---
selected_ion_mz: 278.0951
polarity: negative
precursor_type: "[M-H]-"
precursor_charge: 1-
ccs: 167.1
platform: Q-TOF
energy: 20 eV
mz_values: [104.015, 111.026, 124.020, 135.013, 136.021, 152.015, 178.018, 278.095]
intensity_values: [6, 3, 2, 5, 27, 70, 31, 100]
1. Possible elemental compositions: C14H18NO3P (-0.2 ppm), C13H14FN3O3 (+1.6 ppm), C11H16F3N3S (+2.4 ppm), C9H18F4NO2P (+4.5 ppm), C8H14F5N3O2 (+6.3 ppm); 25 CHNOPSFCl formulas within 10 ppm
2. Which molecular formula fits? C13H14FN3O3
3. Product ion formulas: 178.018 C8H3FN2O2-
4. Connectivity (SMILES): CC(=O)NC(C)(C)c1noc(-c2ccc(O)cc2F)n1
5. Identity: N-{2-[5-(2-fluoro-4-hydroxyphenyl)-1,2,4-oxadiazol-3-yl]propan-2-yl}acetamide
